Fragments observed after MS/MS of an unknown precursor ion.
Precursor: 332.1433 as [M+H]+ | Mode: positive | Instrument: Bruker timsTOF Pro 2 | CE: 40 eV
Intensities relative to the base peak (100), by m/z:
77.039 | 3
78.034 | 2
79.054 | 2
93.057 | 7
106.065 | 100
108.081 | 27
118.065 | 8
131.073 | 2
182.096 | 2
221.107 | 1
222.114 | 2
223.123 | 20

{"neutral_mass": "331.1354", "precursor_ion": "C17H22N3O2S+", "fragments": "223.123 C15H15N2+; 108.081 C7H10N+; 106.065 C7H8N+", "diagnostic_ions": "77.039 = phenyl", "formula": "C17H21N3O2S", "rdbe": "9", "groups": "aniline nitrogen; sulfonamide; benzene ring; pyridine", "smiles": "CCNS(=O)(=O)c1ccc2c(c1)N(Cc1cccnc1C)CC2"}
